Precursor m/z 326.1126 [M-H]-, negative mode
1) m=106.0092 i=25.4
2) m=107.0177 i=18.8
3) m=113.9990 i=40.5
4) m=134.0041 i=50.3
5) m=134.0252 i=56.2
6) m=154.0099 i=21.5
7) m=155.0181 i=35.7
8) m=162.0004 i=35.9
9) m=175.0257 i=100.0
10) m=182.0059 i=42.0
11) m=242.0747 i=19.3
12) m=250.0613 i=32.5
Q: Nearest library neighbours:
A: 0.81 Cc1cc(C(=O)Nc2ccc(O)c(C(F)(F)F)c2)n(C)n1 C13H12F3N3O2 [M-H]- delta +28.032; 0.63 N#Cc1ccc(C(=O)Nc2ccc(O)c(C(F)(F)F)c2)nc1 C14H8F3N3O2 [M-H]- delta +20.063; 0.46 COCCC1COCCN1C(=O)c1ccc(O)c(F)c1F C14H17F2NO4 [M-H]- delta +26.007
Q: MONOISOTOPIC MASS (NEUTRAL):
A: 327.1195
Q: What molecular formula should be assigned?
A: C15H16F3N3O2
Q: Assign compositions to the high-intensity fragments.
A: 175.0257 C7H4F3NO-, 134.0252 C7H4NO2-, 134.0041 C7HFNO-
Q: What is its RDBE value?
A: 8
Q: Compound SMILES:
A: c1c(C(C)C)nn(C)c1C(=O)Nc1ccc(O)c(C(F)(F)F)c1
Q: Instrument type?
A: Bruker timsTOF Pro 2
Q: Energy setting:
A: 60 eV
Q: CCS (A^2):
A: 172.5
